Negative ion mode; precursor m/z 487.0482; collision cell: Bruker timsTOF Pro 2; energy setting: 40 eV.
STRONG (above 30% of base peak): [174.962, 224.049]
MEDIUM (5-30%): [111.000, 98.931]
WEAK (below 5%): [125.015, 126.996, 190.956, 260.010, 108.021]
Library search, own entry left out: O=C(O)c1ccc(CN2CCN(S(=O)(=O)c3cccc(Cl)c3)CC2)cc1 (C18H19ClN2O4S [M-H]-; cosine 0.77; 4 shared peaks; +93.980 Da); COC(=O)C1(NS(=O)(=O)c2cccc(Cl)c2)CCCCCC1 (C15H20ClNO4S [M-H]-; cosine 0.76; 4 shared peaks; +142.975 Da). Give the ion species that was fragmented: [M+HCOO]-. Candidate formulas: C17H19Cl2F3N2O2S (+0.8 ppm), C19H20Cl2N2O4S (-4.7 ppm), C13H15ClF3N6O4P (-7.5 ppm), C15H15ClN6O6S (+8.5 ppm); 372 CHNOPSFCl formulas within 10 ppm. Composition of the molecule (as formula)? C19H20Cl2N2O4S. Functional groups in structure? amide; sulfonamide; benzene ring; morpholine; aryl chloride. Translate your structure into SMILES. c1cc(Cl)ccc1CCNC(=O)C1CN(S(=O)(=O)c2ccccc2Cl)CCO1.
